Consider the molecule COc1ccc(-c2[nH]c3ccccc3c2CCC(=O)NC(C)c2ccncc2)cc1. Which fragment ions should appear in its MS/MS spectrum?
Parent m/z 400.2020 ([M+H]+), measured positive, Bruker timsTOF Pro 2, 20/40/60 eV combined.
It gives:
mz,intensity
236.1077,100
400.2023,57
205.0890,31
204.0812,13
193.0891,8
123.0919,8
221.0838,7
220.0764,5
194.0728,4
106.0652,4
209.0960,3
192.0813,3
235.0991,3
80.0493,2
